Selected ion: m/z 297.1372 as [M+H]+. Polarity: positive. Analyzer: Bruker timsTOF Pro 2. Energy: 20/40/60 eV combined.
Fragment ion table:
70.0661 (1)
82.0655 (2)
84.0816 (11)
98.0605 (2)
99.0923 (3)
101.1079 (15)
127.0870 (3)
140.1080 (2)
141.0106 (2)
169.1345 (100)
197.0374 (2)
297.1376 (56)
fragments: 169.1345 C9H17N2O+, 101.1079 C5H13N2+, 84.0816 C5H10N+
formula: C15H21ClN2O2
name: 1-[3-(aminomethyl)pyrrolidin-1-yl]-4-(2-chlorophenoxy)butan-1-one
smiles: NCC1CCN(C(=O)CCCOc2ccccc2Cl)C1
